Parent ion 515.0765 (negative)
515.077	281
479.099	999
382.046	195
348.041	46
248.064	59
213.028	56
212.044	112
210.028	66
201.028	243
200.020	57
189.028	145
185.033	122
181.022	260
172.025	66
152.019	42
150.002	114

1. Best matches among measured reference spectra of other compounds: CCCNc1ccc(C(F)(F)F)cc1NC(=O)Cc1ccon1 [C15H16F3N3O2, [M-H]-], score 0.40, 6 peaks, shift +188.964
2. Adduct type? [M+Cl]-
3. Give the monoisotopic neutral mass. 480.1079
4. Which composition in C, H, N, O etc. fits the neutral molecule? C21H19F3N4O4S
5. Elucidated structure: Cc1cc(CSc2ccccc2C(=O)NCCNc2ccc(C(F)(F)F)cc2[N+](=O)[O-])on1
6. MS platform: Orbitrap ID-X, MSn scans merged into one pseudo-MS2
7. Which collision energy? merged NCE 15/20/40/60
